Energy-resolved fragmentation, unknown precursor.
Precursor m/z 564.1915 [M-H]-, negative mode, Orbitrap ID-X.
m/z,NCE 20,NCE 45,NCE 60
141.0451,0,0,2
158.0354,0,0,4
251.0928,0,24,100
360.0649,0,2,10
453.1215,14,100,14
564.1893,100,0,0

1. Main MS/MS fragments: 453.1215 C25H18ClN6O-
2. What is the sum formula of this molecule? C31H28ClN7O2
3. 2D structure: CN(C)CC=CC(=O)Nc1cccc(C(=O)Nc2cccc(Nc3ncc(Cl)c(-c4c[nH]c5ccccc45)n3)c2)c1
4. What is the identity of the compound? THZ2
